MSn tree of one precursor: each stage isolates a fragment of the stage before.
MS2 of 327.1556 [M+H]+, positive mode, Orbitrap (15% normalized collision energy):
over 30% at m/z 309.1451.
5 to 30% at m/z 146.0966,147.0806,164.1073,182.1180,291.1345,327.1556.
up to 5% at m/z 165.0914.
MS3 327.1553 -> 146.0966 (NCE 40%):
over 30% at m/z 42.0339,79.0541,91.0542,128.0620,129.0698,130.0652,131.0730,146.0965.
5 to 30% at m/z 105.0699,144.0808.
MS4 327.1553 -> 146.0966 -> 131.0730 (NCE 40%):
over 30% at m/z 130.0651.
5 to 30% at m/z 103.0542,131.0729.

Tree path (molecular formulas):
C15H23N2O6+ -(C5H11NO6)-> C10H12N+ -(CH3)-> C9H9N+
Q: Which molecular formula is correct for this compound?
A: C15H22N2O6
Q: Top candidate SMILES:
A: CC(NC(=O)C(N)CC(O)C(=O)O)C(O)C12CC1CC=CC2=O
